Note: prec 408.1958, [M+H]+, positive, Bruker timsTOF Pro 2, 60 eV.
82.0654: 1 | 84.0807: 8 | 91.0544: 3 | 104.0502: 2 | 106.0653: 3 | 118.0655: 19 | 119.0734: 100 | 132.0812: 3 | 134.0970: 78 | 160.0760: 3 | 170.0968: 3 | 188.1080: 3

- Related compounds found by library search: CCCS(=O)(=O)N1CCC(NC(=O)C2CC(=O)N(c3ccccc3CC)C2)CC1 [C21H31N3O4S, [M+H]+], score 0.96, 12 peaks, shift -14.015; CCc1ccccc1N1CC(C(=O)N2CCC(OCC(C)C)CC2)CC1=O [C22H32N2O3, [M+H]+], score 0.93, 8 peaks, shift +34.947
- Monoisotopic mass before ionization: 407.1879
- Assigned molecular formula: C20H29N3O4S
- Peak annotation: 134.0970 C9H12N+; 119.0734 C8H9N+; 118.0655 C8H8N+
- What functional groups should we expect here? amide; lactam; sulfonamide; benzene ring; piperidine
- Can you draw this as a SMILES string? CCc1ccccc1N1CC(C(=O)NC2CCN(S(=O)(=O)CC)CC2)CC1=O
